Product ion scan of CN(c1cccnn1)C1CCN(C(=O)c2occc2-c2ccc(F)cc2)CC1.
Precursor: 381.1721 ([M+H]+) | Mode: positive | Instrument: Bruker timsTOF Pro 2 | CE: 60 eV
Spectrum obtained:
>30% | 133.0454,189.0355
5-30% | 110.0719,161.0408
<5% | 125.0395,145.0457
